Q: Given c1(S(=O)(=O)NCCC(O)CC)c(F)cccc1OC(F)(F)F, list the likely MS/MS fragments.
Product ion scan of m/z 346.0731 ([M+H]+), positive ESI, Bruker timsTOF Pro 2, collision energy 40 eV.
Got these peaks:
masses = np.array([176.982, 158.061, 101.019, 129.010, 81.034, 130.066, 84.080, 129.019, 120.047, 110.980, 250.102, 177.052, 127.019])
heights = np.array([100, 87, 76, 75, 68, 51, 50, 41, 18, 17, 17, 15, 12])
assignment = ["", "", "", "", "", "", "C5H10N+", "", "", "", "", "", ""]
CCS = 175.4
